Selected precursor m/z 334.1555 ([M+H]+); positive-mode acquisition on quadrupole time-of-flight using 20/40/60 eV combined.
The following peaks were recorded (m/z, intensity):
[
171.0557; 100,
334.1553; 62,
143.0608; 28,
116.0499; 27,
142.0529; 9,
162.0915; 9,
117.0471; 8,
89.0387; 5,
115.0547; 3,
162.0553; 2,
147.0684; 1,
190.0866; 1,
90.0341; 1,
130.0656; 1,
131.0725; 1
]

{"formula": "C20H19N3O2", "groups": "amide; methoxy; benzene ring; pyrazole", "smiles": "COc1ccc2c(c1)CCCN2C(=O)c1ccc(-n2cccn2)cc1"}
